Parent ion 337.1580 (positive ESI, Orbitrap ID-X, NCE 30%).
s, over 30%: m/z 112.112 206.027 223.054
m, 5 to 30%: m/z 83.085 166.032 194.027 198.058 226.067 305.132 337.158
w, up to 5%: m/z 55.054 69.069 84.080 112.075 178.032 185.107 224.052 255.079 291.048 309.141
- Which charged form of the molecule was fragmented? [M+H]+
- Neutral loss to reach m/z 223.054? C7H14O
- Formula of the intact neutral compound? C17H24N2O3S
- Which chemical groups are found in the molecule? ester; amide; methoxy; secondary amine; thiophene
- SMILES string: c1(C(=O)OC)c(NC(=O)CNC2CCCCC2)sc2c1CCC2
